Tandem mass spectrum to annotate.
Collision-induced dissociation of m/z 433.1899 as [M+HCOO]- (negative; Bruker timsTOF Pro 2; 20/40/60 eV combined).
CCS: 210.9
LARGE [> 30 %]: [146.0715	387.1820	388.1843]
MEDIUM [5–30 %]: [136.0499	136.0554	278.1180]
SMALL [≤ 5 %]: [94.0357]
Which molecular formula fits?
C23H24N4O2
Substance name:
N-[(1S)-1-{[1,1'-biphenyl]-4-yl}ethyl]-4-hydroxy-1-(pyrimidin-4-yl)pyrrolidine-2-carboxamide
Translate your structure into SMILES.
CC(NC(=O)C1CC(O)CN1c1ccncn1)c1ccc(-c2ccccc2)cc1
